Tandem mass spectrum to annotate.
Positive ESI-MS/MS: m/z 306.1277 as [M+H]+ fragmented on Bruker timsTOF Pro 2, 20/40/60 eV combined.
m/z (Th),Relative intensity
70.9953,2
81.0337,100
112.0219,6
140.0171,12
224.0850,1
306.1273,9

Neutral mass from [M+H]+: 306.1277 - 1.0073 = 305.1204 Da.
Mass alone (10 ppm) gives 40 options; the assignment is C15H19N3O2S, error +2.1 ppm, RDBE 8.
What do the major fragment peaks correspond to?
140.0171 C6H6NOS+, loss of C9H14N2O
112.0219 C5H6NS+, loss of C10H14N2O2
81.0337 C5H5O+, loss of C10H15N3OS
These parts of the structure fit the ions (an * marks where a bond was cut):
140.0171 *C(=O)c1sc(C)nc1C
112.0219 *c1sc(C)nc1C
81.0337 *Cc1ccco1
Hit: 1-(2,4-dimethyl-1,3-thiazole-5-carbonyl)-4-[(furan-2-yl)methyl]piperazine, C15H19N3O2S, Cc1nc(C)c(C(=O)N2CCN(Cc3ccco3)CC2)s1
